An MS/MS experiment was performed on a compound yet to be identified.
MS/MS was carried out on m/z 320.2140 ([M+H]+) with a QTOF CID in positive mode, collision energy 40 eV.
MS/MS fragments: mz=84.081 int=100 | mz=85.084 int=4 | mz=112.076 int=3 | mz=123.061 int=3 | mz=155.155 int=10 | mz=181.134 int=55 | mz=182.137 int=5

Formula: C18H26FN3O
Smiles: O=C(NCCc1cccc(F)c1)N1CCC(CN2CCCC2)C1
